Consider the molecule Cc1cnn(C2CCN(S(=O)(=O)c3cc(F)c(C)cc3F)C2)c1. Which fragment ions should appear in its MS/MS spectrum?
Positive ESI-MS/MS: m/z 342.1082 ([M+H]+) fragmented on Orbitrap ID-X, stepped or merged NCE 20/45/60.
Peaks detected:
Strong [over 30%]	342.108	127.035	190.997
Medium [5 to 30%]	143.030	155.041	83.060	44.049	68.049	260.055	115.035	69.057
Weak [up to 5%]	214.064
